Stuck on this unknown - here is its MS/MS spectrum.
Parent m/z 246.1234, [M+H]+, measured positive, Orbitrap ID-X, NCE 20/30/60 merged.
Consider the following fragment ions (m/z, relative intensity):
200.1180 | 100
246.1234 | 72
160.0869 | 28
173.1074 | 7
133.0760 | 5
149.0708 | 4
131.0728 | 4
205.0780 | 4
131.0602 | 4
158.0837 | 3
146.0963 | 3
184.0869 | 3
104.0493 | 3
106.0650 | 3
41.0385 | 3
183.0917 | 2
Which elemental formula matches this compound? C13H15N3O2. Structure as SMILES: Cc1cc(C)c2c(C3CC3)nn(CC(=O)O)c2n1.
